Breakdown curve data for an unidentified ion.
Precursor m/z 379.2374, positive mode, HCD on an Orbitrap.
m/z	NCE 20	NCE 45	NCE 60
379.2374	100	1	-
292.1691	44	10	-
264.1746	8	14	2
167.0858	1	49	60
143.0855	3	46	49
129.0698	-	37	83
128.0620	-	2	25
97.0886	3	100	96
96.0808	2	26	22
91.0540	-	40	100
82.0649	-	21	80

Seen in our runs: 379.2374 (C24H31N2O2+) tops the low-energy scan, 91.0540 (C7H7+) tops the high-energy scan.
adduct: [M+H]+
fragments: 292.1691 C20H22NO+; 264.1746 C19H22N+; 167.0858 C13H11+; 97.0886 C6H11N+; 96.0808 C6H10N+; 91.0540 C7H7+; 82.0649 C5H8N+
formula: C24H30N2O2
smiles: CCN1CC(CCN2CCOCC2)C(c2ccccc2)(c2ccccc2)C1=O
name: doxapram
